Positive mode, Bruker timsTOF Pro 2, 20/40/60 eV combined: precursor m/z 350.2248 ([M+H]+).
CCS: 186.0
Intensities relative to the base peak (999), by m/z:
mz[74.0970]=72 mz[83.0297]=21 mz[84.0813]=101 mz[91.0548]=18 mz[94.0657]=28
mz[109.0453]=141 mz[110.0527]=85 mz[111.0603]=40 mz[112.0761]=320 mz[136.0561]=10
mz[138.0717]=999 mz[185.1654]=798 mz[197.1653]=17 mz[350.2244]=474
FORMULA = C19H28FN3O2
SMILES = Cc1cc(NCC(=O)N2CCC(C(=O)N(C)C(C)C)CC2)ccc1F
